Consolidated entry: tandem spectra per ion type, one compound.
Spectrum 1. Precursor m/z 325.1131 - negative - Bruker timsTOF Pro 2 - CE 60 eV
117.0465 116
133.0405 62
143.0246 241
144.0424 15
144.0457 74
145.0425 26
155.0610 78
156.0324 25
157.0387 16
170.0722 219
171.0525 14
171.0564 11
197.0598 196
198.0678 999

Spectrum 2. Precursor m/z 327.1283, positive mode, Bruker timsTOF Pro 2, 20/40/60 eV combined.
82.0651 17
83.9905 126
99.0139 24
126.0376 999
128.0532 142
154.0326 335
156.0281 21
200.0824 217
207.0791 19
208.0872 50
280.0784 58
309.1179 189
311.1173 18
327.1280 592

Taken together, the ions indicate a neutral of 326.1204 from 325.1131 as [M-H]-, 326.1210 from 327.1283 as [M+H]+.
Question: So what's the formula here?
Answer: C17H18N4OS
Question: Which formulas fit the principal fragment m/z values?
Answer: from the [M+H]+ precursor, 309.1179 C17H17N4S+; 200.0824 C11H10N3O+; 154.0326 C7H8NOS+; 128.0532 C6H10NS+; 126.0376 C6H8NS+
Question: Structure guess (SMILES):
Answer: CCCc1ncc(C(=O)Nc2ccccc2-c2nc(C)c[nH]2)s1
Question: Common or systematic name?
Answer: N-[2-(4-methyl-1H-imidazol-2-yl)phenyl]-2-propyl-1,3-thiazole-5-carboxamide
